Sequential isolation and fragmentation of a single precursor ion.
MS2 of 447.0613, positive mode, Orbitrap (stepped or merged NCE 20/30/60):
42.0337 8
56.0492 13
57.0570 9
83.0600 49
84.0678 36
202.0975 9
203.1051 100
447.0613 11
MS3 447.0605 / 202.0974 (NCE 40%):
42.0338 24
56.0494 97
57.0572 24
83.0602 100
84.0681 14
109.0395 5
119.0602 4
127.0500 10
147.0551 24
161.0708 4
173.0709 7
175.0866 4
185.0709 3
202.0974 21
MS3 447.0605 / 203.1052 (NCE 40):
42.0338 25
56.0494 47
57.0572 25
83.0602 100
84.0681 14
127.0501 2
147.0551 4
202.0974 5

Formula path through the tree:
C19H19N4O3S3+, minus C8H7NO2S3 gives C11H12N3O+
C19H19N4O3S3+, minus C8H6NO2S3 gives C11H13N3O+
{"adduct": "[M+H]+", "formula": "C19H18N4O3S3", "smiles": "CSc1nc2ccc(S(=O)(=O)Nc3c(C)n(C)n(-c4ccccc4)c3=O)cc2s1"}
